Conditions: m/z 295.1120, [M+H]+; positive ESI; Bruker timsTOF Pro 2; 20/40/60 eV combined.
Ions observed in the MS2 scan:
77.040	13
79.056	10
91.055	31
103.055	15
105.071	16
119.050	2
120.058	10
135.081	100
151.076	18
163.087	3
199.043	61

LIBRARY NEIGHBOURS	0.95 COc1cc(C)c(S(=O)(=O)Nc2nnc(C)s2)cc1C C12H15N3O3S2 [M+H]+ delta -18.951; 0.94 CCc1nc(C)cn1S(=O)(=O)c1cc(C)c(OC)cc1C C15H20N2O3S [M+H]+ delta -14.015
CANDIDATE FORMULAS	C14H18N2O3S (+3.1 ppm), C11H17ClF2N4O (-4.0 ppm), C14H18F4S (-6.2 ppm), C8H18ClF3N4O2 (-7.9 ppm); 38 CHNOPSFCl formulas within 10 ppm
FORMULA	C14H18N2O3S
FRAGMENTS	199.043 C9H11O3S+; 135.081 C9H11O+; 120.058 C8H8O+; 105.071 C8H9+; 103.055 C8H7+; 91.055 C7H7+; 77.040 C6H5+
SMILES	COc1cc(C)c(S(=O)(=O)n2nc(C)cc2C)cc1C
